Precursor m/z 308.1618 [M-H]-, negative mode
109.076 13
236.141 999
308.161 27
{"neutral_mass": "309.1689", "formula": "C15H23N3O4", "precursor_ion": "C15H22N3O4-", "fragments": "236.141 C12H18N3O2-", "smiles": "CC(C)c1cc(C(=O)N(CCC(=O)O)CC2CCCO2)n[nH]1", "instrument": "Bruker timsTOF Pro 2", "collision_energy": "20 eV", "ccs": "179.2"}
